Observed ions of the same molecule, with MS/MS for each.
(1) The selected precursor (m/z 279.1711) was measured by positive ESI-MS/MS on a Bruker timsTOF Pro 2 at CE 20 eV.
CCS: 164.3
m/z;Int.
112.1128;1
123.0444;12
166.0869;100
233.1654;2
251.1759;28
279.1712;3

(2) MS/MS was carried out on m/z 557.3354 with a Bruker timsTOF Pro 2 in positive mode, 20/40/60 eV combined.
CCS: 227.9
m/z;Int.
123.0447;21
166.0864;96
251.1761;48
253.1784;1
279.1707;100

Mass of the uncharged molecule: 278.1638 from 279.1711 as [M+H]+, 278.1641 from 557.3354 as [2M+H]+.
1. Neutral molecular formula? C15H22N2O3
2. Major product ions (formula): from the [2M+H]+ precursor, 279.1707 C15H23N2O3+, 251.1761 C14H23N2O2+, 166.0864 C9H12NO2+, 123.0447 C7H7O2+
3. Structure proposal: N1CCN(C(=O)c2ccoc2CC)C(CC(C)C)C1=O
